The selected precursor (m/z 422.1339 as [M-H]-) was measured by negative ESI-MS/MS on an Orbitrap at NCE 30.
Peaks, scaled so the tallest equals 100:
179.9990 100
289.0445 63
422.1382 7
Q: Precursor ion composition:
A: C23H21FN3O2S-
Q: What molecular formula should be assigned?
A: C23H22FN3O2S
Q: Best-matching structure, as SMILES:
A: Cc1[nH]c(SCc2ccccc2F)nc(=O)c1CC(=O)N1CCc2ccccc2C1
